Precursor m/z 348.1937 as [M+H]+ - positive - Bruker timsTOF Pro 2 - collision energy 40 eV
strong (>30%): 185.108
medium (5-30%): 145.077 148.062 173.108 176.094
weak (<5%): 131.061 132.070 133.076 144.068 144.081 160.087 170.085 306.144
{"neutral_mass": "347.1858", "precursor_ion": "C19H22N7+", "fragments": "185.108 C12H13N2+, 176.094 C8H10N5+, 173.108 C11H13N2+, 148.062 C6H6N5+, 145.077 C9H9N2+", "formula": "C19H21N7", "rdbe": "13", "groups": "aniline nitrogen; benzene ring; imidazole; pyrimidine", "smiles": "CCn1cnc2c(NCc3ccc4c(c3)nc(C)n4C3CC3)ncnc21", "name": "N-[(1-cyclopropyl-2-methyl-1H-1,3-benzodiazol-5-yl)methyl]-9-ethyl-9H-purin-6-amine"}
